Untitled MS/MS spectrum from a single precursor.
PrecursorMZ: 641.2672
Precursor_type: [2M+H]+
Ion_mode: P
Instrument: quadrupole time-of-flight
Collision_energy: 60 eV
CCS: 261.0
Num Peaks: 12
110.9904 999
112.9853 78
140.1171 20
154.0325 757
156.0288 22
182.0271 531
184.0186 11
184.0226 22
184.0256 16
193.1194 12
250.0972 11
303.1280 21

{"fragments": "182.0271 C8H8NO2S+; 154.0325 C7H8NOS+; 110.9904 C5H3OS+", "formula": "C15H20N4O2S", "groups": "amide; thiophene; pyrazole", "smiles": "c1csc(C(=O)N(C)CC(=O)Nc2cc(C(C)(C)C)n[nH]2)c1"}
